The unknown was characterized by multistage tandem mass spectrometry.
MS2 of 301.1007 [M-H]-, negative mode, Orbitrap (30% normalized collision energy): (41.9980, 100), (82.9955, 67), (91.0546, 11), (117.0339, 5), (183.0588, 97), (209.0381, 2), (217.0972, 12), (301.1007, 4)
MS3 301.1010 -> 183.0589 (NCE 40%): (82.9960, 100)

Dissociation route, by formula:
C16H17N2O2S- -(C8H6O)-> C8H11N2OS-
1. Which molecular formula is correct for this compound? C16H18N2O2S
2. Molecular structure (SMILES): O=C(Cc1ccccc1)NCCCNC(=O)c1cccs1
